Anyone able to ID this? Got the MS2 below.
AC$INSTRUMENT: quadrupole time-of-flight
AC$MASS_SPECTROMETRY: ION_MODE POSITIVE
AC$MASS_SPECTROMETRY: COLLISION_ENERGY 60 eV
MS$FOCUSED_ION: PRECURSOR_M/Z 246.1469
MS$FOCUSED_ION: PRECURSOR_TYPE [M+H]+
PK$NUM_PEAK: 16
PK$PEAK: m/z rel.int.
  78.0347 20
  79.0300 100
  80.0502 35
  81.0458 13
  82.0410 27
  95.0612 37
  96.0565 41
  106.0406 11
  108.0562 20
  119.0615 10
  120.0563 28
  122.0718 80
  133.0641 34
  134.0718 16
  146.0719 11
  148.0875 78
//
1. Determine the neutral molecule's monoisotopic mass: 245.1389
2. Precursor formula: C11H16N7+
3. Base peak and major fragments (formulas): 148.0875 C8H10N3+, 122.0718 C6H8N3+, 79.0300 C4H3N2+
4. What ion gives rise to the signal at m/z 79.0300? C4H3N2+
5. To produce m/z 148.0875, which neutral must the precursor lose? C3H6N4
6. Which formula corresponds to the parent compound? C11H15N7
7. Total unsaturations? 8
8. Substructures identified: tertiary amine, aniline nitrogen, piperazine, pyrimidine
9. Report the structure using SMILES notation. N1(Cc2nc[nH]n2)CCN(c2ncccn2)CC1
